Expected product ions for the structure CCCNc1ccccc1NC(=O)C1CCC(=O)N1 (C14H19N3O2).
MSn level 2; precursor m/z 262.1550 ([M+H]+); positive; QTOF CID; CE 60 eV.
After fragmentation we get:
119.0607 ; intensité 0.164
108.0688 ; intensité 1.000
107.0611 ; intensité 0.131
92.0502 ; intensité 0.282
84.0451 ; intensité 0.607
81.0581 ; intensité 0.098
80.0502 ; intensité 0.159
CCS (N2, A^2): 164.8
